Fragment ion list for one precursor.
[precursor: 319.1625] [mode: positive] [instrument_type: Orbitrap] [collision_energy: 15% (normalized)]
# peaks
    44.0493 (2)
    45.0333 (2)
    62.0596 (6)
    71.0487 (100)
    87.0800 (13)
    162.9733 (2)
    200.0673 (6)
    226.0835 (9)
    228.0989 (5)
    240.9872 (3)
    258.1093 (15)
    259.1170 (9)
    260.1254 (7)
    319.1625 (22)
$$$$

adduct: [M+H]+
neutral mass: 318.1555
precursor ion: C15H22F3N2O2+
fragments: 258.1093 C13H15F3NO+, 87.0800 C5H11O+, 71.0487 C4H7O+
formula: C15H21F3N2O2
class: Trifluoromethylbenzenes
name: fluvoxamine
smiles: N(OCCN)=C(CCCCOC)c1ccc(C(F)(F)F)cc1
